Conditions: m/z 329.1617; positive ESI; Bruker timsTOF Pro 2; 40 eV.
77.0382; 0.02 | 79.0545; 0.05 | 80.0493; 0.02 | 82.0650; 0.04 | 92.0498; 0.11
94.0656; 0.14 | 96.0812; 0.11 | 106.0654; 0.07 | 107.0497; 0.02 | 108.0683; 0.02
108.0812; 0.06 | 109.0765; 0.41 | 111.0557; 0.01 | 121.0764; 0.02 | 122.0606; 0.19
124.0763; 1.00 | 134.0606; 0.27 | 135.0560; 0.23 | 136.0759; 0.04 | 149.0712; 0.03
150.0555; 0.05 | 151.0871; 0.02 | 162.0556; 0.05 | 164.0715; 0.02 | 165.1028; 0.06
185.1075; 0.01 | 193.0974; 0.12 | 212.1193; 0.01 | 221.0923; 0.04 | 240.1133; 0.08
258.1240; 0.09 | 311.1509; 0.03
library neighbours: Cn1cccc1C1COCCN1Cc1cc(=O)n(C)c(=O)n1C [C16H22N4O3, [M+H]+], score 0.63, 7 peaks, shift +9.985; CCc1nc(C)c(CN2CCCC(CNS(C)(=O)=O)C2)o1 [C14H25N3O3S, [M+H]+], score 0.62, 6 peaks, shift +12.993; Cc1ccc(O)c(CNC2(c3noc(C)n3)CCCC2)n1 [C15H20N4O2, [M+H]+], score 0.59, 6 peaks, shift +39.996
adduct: [M+H]+
formula: C17H20N4O3
fragments: 193.0974 C10H13N2O2+, 135.0560 C7H7N2O+, 134.0606 C8H8NO+, 124.0763 C7H10NO+, 122.0606 C7H8NO+, 109.0765 C6H9N2+, 96.0812 C6H10N+, 94.0656 C6H8N+
smiles: Cc1cccc(NC(=O)CN(C)C(=O)c2noc3c2CCCC3)n1
name: 2-[N-methyl-1-(4,5,6,7-tetrahydro-1,2-benzoxazol-3-yl)formamido]-N-(6-methylpyridin-2-yl)acetamide
